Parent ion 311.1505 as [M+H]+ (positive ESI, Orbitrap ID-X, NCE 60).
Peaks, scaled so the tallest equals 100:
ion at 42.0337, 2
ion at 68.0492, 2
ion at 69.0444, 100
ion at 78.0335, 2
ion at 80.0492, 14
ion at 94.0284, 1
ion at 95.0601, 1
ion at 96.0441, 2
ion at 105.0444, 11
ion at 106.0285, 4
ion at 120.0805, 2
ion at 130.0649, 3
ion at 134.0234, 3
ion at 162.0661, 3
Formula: C17H18N4O2
Smiles: CCc1ccccc1NC(=O)c1cccn1Cc1noc(C)n1
